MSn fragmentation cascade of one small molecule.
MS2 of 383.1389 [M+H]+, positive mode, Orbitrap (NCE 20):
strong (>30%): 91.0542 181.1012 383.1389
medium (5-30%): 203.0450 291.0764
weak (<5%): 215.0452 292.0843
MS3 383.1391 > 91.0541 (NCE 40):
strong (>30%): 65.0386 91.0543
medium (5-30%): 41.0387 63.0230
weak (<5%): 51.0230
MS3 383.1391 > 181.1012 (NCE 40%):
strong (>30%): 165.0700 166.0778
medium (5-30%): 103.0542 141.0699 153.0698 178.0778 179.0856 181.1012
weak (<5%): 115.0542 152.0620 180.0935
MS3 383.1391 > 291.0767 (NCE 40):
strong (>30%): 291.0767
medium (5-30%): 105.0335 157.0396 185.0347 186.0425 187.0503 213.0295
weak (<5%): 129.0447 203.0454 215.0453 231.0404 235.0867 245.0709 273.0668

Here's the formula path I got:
C24H19N2O3+ -(C17H12N2O3)-> C7H7+
C24H19N2O3+ -(C7H8)-> C17H11N2O3+
FORMULA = C24H18N2O3
NAME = 6,7-bis(benzyloxy)-4-oxo-1,4-dihydroquinoline-3-carbonitrile
SMILES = N#Cc1c[nH]c2cc(OCc3ccccc3)c(OCc3ccccc3)cc2c1=O
